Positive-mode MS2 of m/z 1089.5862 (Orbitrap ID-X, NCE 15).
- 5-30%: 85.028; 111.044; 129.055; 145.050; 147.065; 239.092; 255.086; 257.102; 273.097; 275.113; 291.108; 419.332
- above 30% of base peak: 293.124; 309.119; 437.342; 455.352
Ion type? [M+H]+. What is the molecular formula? C54H88O22. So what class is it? Terpene glycosides. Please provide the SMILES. CC1OC(OC2C(CO)OC(OC3C(O)C(CO)OC(OC4CCC5(C)C(CCC6(C)C5C=CC57OCC8(CCC(C)(C)CC85)C(O)CC67C)C4(C)CO)C3OC3OC(C)C(O)C(O)C3O)C(O)C2O)C(O)C(O)C1O.
